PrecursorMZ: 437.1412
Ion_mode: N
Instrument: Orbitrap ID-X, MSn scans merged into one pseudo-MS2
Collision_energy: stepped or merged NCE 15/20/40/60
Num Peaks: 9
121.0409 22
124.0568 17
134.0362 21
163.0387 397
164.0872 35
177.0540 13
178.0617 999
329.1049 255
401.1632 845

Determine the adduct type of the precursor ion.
[M+Cl]-
Which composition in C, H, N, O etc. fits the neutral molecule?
C20H23FN4O4
Annotate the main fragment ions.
401.1632 C20H22FN4O4-, 178.0617 C8H8N3O2-
Any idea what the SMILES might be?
COCCCn1c(C(=O)Nc2ccc(C)c(F)c2)cc2c(=O)n(C)c(=O)n(C)c21
